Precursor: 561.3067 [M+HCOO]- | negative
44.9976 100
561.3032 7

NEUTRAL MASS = 516.3087
FORMULA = C30H44O7
CLASS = Steroids and steroid derivatives
NP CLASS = Terpenoids; Steroids; Cardenolides
SMILES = COC1CC(OC2CCC3(C)C(CCC45OC46CCC(C4=CC(=O)OC4)C6(C)CCC35)C2)OC(C)C1O
NAME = Adynerin
MAIN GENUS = Nerium
INSTRUMENT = Orbitrap ID-X
COLLISION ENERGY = 15% (normalized)
